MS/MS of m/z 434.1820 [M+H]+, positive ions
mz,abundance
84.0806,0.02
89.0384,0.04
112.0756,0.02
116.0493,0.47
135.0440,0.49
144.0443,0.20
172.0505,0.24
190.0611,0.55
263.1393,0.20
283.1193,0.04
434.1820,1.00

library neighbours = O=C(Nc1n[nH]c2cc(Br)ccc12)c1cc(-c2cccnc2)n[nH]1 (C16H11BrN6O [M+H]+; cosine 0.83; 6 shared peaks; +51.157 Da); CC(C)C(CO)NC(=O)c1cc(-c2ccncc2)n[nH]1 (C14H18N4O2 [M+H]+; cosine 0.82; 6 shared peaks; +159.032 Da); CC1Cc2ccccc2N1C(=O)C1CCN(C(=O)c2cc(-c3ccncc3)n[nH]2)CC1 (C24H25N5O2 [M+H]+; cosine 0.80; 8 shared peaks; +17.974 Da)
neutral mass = 433.1750
candidate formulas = C23H23N5O4 (-0.6 ppm), C17H37Cl2N3OS2 (-1.8 ppm), C20H32FNO4S2 (-2.2 ppm), C16H25F6N5S (+2.9 ppm), C22H28ClN3O4 (-4.9 ppm); 75 CHNOPSFCl formulas within 5 ppm
formula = C23H23N5O4
groups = amide, benzene ring, pyridine, piperidine, pyrazole
name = N-[(2H-1,3-BENZODIOXOL-5-YL)METHYL]-1-[5-(PYRIDIN-4-YL)-1H-PYRAZOLE-3-CARBONYL]PIPERIDINE-3-CARBOXAMIDE
smiles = O=C(NCc1ccc2c(c1)OCO2)C1CCCN(C(=O)c2cc(-c3ccncc3)n[nH]2)C1
instrument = Orbitrap ID-X
collision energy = merged NCE 20/45/60
